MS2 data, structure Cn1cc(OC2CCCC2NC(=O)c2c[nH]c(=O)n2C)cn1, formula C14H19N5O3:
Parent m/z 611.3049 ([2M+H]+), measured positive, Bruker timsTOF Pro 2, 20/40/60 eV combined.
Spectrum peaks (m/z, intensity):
strong (>30%): 182.130 [C9H16N3O+] 306.156 [C14H20N5O3+]
medium (5-30%): 84.080 [C5H10N+]
weak (<5%): 99.056 [C4H7N2O+] 132.089
Ion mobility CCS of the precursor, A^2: 237.3
